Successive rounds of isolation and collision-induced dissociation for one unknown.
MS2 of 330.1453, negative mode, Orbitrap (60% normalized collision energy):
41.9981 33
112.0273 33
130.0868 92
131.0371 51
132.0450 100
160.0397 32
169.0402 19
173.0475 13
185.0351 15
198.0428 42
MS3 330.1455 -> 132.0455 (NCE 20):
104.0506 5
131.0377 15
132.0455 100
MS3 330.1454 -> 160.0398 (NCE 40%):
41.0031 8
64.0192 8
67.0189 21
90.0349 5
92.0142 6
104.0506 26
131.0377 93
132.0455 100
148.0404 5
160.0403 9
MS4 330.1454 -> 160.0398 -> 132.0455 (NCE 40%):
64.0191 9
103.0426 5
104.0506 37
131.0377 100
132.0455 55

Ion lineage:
C17H20N3O4- -(C9H14N2O3)-> C8H6NO-
C17H20N3O4- -(C8H14N2O2)-> C9H6NO2- -(CO)-> C8H6NO-
Question: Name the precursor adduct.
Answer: [M-H]-
Question: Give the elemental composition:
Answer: C17H21N3O4
Question: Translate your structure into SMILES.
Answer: CNC(=O)C(CC(C)C)NC(=O)c1ccc(-c2ccco2)[nH]c1=O
